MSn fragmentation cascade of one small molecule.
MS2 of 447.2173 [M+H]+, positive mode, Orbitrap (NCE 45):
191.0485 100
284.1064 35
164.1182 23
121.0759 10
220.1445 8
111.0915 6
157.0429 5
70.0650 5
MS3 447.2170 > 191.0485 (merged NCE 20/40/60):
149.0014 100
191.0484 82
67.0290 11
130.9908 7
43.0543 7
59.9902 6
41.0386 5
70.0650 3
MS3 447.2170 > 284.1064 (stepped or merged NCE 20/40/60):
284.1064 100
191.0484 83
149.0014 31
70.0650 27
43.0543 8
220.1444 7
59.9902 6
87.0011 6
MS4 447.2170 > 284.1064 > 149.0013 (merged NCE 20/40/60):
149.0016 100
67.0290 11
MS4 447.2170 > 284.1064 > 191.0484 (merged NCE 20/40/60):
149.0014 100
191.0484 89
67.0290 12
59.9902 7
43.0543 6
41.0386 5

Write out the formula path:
C21H31N6O3S+ -(C15H20N4)-> C6H11N2O3S+
C21H31N6O3S+ -(C9H13N3)-> C12H18N3O3S+ -(C6H7N)-> C6H11N2O3S+
1. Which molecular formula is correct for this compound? C21H30N6O3S
2. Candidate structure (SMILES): C(=O)(C1CCCN(S(=O)(=O)c2cn(C(C)C)cn2)C1)N1CCN(c2ccccn2)CC1
3. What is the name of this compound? 1-(1-{[1-(PROPAN-2-YL)-1H-IMIDAZOL-4-YL]SULFONYL}PIPERIDINE-3-CARBONYL)-4-(PYRIDIN-2-YL)PIPERAZINE
